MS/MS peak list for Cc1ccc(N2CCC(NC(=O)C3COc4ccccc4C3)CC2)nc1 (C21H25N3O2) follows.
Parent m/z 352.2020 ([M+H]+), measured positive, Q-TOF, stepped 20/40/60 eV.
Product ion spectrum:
Medium, 5–30 %: 92.0501 105.0704 133.0675 147.0923 175.1237 | Tall, > 30 %: 121.0767 352.2028
CCS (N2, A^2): 178.1
